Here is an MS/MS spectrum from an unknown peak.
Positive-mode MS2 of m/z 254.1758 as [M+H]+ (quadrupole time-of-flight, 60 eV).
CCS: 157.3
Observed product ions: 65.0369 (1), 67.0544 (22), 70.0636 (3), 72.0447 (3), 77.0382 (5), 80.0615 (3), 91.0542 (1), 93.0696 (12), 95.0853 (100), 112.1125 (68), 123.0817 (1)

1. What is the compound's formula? C14H23NO3
2. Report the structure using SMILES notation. COC(=O)C1(NC(=O)C2CCC2)CCC(C)CC1
